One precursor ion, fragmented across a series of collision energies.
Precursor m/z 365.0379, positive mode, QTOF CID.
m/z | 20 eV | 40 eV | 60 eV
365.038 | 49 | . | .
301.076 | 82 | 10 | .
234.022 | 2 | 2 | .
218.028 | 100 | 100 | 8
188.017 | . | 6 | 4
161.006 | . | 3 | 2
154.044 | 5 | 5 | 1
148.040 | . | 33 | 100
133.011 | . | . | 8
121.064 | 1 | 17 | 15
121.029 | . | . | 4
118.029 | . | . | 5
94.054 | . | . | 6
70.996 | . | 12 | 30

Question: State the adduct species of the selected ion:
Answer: [M+H]+
Question: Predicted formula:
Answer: C14H12N4O4S2
Question: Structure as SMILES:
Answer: Cn1ncnc1S(=O)(=O)Cc1csc(-c2ccc3c(c2)OCO3)n1
Question: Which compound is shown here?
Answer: 5-{[2-(1,3-dioxaindan-5-yl)-1,3-thiazol-4-yl]methanesulfonyl}-1-methyl-1H-1,2,4-triazole
